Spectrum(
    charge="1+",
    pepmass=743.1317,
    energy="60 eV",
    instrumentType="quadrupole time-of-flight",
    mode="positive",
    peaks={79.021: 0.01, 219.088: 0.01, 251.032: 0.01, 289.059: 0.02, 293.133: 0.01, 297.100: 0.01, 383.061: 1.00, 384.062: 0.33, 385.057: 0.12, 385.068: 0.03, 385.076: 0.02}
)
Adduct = [2M+Na]+
Formula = C16H16N4O2S2
Smiles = O=S1(=O)CCCC1CNc1nc(-c2ccccn2)nc2sccc12
